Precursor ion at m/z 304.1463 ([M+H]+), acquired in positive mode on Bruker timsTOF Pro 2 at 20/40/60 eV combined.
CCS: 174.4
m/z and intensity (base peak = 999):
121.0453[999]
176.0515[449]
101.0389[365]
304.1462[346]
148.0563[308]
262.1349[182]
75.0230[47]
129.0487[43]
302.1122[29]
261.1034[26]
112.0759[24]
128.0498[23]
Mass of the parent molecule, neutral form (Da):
303.1383
Give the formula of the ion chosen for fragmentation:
C16H19FN3O2+
Major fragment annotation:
262.1349 C14H17FN3O+, 176.0515 C10H7FNO+, 148.0563 C9H7FN+
Identify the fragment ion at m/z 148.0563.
C9H7FN+
So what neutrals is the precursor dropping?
C2H2O (ketene) to 262.1349
Candidate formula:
C16H18FN3O2
IHD?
9
Functional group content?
amide; tertiary amine; benzene ring; piperazine; aryl fluoride
Annotated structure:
c1ccc(-c2nc(CN3CCN(C(C)=O)CC3)co2)cc1F
